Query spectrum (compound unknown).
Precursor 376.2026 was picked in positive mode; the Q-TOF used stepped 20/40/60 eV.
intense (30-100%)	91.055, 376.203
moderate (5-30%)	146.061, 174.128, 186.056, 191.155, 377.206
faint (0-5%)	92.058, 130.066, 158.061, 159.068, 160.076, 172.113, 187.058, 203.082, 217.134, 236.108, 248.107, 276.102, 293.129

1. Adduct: [M+H]+
2. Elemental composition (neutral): C23H25N3O2
3. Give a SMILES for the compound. O=C(Cn1ccc(=O)c2ccccc21)NC1CCN(Cc2ccccc2)CC1
4. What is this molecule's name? N-(1-benzylpiperidin-4-yl)-2-(4-oxo-1,4-dihydroquinolin-1-yl)acetamide
